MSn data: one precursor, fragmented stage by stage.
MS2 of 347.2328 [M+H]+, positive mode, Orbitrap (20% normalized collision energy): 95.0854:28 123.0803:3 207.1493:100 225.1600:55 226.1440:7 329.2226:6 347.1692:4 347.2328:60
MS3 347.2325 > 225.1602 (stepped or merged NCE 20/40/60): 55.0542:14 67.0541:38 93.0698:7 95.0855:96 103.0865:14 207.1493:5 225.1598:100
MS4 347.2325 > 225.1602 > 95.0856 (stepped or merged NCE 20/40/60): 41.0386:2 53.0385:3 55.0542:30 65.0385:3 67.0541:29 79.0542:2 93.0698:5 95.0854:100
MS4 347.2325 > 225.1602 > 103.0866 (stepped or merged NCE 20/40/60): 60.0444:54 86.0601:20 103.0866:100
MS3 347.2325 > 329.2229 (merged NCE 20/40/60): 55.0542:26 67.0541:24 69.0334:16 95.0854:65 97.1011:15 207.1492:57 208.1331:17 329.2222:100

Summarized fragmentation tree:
C20H31N2O3+ -(C8H10O)-> C12H21N2O2+ -(C5H10N2O2)-> C7H11+
C20H31N2O3+ -(C8H10O)-> C12H21N2O2+ -(C8H10O)-> C4H11N2O+
C20H31N2O3+ -(H2O)-> C20H29N2O2+
FORMULA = C20H30N2O3
SMILES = O=C(NC1COCC1NC(=O)C1CCC=CCC1)C1CCC=CCC1
